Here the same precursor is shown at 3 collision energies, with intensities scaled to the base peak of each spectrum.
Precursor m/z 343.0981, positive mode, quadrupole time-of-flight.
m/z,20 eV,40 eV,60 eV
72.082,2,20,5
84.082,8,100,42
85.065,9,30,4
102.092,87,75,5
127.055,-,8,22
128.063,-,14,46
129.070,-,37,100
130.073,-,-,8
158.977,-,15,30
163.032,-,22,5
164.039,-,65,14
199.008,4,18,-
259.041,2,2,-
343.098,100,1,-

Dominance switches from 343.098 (C16H21Cl2N2O2+) to 129.070 (C10H9+) across the collision energy range.
1. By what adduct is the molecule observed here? [M+H]+
2. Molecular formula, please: C16H20Cl2N2O2
3. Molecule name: 1-[(2R,3R)-2-methyloxolan-3-yl]-3-[(1r,3r)-3-(3,4-dichlorophenyl)cyclobutyl]urea
4. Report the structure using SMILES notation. Clc1ccc(C2CC(NC(=O)NC3CCOC3C)C2)cc1Cl
